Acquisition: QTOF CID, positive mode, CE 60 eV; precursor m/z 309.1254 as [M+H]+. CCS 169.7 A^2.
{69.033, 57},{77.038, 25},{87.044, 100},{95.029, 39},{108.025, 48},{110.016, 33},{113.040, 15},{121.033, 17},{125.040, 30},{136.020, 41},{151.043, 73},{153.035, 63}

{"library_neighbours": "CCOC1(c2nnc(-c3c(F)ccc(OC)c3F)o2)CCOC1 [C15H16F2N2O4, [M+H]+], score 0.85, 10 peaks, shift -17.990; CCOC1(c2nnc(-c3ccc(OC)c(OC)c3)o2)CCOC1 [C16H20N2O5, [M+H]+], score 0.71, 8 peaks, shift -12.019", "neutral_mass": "308.1172", "formula": "C15H17FN2O4", "smiles": "CCOC1(c2nnc(-c3cccc(OC)c3F)o2)CCOC1"}
